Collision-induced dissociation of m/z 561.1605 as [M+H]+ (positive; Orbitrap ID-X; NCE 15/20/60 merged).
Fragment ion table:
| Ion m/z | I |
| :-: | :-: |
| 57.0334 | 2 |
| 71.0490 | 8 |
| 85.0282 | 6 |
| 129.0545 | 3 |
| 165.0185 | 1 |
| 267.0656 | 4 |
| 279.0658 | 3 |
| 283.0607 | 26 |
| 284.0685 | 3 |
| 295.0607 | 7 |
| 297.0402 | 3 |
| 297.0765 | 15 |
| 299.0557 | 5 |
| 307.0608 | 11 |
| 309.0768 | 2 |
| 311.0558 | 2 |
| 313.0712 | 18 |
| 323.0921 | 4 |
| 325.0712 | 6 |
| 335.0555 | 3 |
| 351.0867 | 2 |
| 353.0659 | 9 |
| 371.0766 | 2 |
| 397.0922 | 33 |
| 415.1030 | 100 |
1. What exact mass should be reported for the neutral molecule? 560.1530
2. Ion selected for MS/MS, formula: C27H29O13+
3. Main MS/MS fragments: 415.1030 C21H19O9+, 397.0922 C21H17O8+, 353.0659 C19H13O7+, 313.0712 C17H13O6+, 307.0608 C18H11O5+, 297.0765 C17H13O5+, 283.0607 C16H11O5+, 71.0490 C4H7O+
4. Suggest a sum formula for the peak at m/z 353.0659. C19H13O7+
5. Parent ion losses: C6H10O4 (an anhydro-deoxyhexose) to 415.1030
6. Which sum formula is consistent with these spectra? C27H28O13
7. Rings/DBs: 14
8. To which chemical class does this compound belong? Flavonoids / Flavonoid glycosides
9. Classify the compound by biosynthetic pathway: Shikimates and Phenylpropanoids / Flavonoids / Flavones
10. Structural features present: ketone; phenol; alcohol; glycoside; benzene ring
11. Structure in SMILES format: CC1OC(c2c(O)cc3oc(-c4ccc(O)cc4)cc(=O)c3c2O)C(OC2OC(C)C(O)C(O)C2O)C(O)C1=O
